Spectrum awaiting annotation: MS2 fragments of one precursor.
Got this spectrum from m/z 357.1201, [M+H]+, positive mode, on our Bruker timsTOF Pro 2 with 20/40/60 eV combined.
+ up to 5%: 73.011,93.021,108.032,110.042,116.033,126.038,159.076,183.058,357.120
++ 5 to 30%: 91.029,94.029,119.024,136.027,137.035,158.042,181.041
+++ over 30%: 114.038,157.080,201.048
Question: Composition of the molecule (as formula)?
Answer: C15H18F2N4O2S
Question: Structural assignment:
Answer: Cc1cnc(CCN(C)C(=O)Nc2cccc(OCC(F)F)n2)s1
Question: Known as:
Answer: 1-[6-(2,2-difluoroethoxy)pyridin-2-yl]-3-methyl-3-[2-(5-methyl-1,3-thiazol-2-yl)ethyl]urea
